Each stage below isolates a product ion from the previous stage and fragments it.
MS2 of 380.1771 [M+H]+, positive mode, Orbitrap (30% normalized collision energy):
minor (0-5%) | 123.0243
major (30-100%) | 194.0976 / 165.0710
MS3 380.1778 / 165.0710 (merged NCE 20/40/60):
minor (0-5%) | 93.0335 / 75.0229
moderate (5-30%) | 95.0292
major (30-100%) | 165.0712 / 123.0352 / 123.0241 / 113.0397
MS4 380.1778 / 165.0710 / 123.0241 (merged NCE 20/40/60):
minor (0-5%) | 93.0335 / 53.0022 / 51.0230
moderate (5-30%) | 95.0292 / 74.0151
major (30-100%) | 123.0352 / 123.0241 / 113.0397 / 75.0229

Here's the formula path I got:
C22H23FN3O2+, minus C12H13N3O gives C10H10FO+, minus C3H6 gives C7H4FO+
- Which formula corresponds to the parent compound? C22H22FN3O2
- Class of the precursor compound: Organooxygen compounds / Carbonyl compounds
- Name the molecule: droperidol
- Molecular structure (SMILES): O=C(CCCN1CC=C(n2c(=O)[nH]c3ccccc32)CC1)c1ccc(F)cc1
